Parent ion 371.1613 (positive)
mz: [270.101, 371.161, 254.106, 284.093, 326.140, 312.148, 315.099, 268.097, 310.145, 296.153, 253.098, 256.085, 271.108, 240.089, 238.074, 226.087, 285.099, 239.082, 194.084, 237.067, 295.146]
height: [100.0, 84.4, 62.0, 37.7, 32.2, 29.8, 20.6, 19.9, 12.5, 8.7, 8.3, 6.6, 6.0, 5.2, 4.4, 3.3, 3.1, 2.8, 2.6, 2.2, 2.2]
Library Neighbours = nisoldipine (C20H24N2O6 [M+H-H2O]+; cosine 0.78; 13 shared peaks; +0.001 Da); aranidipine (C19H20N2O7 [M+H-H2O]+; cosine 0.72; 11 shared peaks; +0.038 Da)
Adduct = [M+H]+
Formula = C20H22N2O5
Fragments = 326.140 C19H20NO4+, 315.099 C16H15N2O5+, 312.148 C18H20N2O3+, 310.145 C19H20NO3+, 284.093 C16H14NO4+, 270.101 C15H14N2O3+, 268.097 C16H14NO3+, 254.106 C15H14N2O2+
Groups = ester, methoxy, benzene ring, pyridine
Name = Dehydronitrosonisoldipine
Smiles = COC(=O)c1c(C)nc(C)c(C(=O)OCC(C)C)c1-c1ccccc1N=O
Instrument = Orbitrap ID-X
Collision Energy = 20% (normalized)
